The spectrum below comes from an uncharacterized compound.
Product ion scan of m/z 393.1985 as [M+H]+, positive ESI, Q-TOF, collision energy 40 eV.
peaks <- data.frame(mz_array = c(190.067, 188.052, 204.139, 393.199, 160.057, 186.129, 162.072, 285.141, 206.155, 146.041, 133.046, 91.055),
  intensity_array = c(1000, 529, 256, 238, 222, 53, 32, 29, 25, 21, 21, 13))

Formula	C24H25FN2O2
Smiles	c1ccccc1CC1(CO)CCN(C(=O)c2cc3ccc(F)cc3nc2C)CC1
